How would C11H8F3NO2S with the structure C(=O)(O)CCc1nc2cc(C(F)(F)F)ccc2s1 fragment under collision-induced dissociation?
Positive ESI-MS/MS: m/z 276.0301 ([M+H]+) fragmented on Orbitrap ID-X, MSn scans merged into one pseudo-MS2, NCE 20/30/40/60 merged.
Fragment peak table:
strong (>30%): 230.024 258.019
medium (5-30%): 44.979 156.992 176.998 196.003 216.009 276.030
